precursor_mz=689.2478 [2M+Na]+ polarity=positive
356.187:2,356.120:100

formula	C14H18F3N3O3
precursor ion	C28H36F6N6NaO6+
instrument	Bruker timsTOF Pro 2
collision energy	20 eV
ccs	237.3
